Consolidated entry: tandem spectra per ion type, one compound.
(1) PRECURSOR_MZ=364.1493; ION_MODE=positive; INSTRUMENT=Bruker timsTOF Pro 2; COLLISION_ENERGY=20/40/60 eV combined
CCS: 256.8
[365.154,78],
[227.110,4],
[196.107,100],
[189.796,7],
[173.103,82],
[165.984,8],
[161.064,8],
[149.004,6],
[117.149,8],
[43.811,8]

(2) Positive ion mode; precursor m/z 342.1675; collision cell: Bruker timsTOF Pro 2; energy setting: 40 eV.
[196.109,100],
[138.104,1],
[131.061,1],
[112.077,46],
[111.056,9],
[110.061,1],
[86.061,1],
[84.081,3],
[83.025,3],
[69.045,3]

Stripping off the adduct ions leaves 341.1601 from 364.1493 as [M+Na]+; 341.1602 from 342.1675 as [M+H]+.
Question: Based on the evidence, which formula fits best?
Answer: C16H19N7O2
Question: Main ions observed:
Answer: from the [M+H]+ precursor, 196.109 C9H14N3O2+; 112.077 C6H10NO+; 111.056 C5H7N2O+; 84.081 C5H10N+; 69.045 C3H5N2+
Question: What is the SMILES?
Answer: Cc1noc(C2CN(Cc3nnnn3-c3ccccc3)CC(C)O2)n1
